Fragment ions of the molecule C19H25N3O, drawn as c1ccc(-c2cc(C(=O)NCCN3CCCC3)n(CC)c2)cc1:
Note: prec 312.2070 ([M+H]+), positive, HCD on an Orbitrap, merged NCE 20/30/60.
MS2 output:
Peak: 98.0962, Intensity: 7 C6H12N+
Peak: 141.1019, Intensity: 23 C7H13N2O+
Peak: 170.0963, Intensity: 15 C12H12N+
Peak: 197.1072, Intensity: 6 C13H13N2+
Peak: 198.0913, Intensity: 83 C13H12NO+
Peak: 216.1496, Intensity: 7 C13H18N3+
Peak: 241.1336, Intensity: 100 C15H17N2O+
Peak: 312.2074, Intensity: 74 C19H26N3O+
